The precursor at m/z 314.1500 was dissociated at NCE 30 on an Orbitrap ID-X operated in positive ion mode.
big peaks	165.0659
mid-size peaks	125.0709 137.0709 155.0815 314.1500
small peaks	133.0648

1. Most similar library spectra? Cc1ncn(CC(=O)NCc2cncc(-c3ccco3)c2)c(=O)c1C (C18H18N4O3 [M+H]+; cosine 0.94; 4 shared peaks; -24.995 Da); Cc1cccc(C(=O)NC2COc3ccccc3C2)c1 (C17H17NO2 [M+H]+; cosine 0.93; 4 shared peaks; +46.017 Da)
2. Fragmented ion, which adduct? [M+H]+
3. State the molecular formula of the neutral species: C17H19N3O3
4. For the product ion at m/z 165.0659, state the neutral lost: C9H11NO
5. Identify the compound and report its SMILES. Cc1ncn(CC(=O)NCC2COc3ccccc32)c(=O)c1C
